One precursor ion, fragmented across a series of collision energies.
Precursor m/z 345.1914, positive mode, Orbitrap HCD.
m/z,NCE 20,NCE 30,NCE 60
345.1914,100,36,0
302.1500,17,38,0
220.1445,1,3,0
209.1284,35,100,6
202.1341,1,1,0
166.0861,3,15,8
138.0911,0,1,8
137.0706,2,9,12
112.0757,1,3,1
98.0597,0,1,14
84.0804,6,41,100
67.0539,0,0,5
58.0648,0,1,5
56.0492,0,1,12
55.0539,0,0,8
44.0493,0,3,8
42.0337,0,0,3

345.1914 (C18H25N4O3+) is most intense at low collision energy but is overtaken by 84.0804 (C5H10N+) at high collision energy.
adduct: [M+H]+
formula: C18H24N4O3
smiles: CN1CC(C(=O)N2CCC(COc3ccc(C4CC4)nn3)C2)CC1=O
